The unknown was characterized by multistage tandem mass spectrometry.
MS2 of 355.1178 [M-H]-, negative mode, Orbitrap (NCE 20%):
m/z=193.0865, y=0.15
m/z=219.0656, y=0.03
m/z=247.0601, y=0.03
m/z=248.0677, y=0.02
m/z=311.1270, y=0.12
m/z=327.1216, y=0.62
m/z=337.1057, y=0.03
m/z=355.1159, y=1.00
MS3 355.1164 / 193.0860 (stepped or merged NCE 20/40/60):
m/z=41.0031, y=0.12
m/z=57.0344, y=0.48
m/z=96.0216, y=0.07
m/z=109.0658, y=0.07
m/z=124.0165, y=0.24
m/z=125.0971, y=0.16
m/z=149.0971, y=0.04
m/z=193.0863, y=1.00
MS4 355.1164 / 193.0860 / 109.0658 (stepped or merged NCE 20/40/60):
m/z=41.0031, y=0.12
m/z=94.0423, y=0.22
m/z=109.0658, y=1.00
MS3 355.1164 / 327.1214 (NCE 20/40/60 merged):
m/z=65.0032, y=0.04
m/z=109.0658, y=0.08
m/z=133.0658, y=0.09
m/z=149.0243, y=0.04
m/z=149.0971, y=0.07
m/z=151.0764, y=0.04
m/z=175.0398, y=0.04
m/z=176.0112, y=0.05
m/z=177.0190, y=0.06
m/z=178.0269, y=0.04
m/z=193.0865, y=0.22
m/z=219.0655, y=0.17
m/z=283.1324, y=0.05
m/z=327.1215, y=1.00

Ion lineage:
C20H19O6-, minus C9H6O3 gives C11H13O3-, minus C4H4O2 gives C7H9O-
C20H19O6-, minus CO gives C19H19O5-
FORMULA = C20H20O6
NAME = (2S,3S)-3,5,7-Trihydroxy-2-(4-hydroxyphenyl)-8-(3-methylbut-2-enyl)-2,3-dihydrochromen-4-one
SMILES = c1(O)cc(O)c(CC=C(C)C)c2c1C(=O)C(O)C(c1ccc(O)cc1)O2
